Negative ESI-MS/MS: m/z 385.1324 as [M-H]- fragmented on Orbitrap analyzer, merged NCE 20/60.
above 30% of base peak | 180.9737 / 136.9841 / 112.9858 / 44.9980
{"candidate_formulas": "C12H19FN10O2S (-0.1 ppm), C21H23ClN2O3 (-0.1 ppm), C16H32Cl2N2S2 (+3.3 ppm), C11H24ClFN8O2S (-4.8 ppm); 57 CHNOPSFCl formulas within 5 ppm", "formula": "C21H23ClN2O3", "precursor_ion": "C21H22ClN2O3-", "smiles": "O=C1CCCc2cc(C(=O)N(CCCO)Cc3cccc(Cl)c3)ccc2N1"}
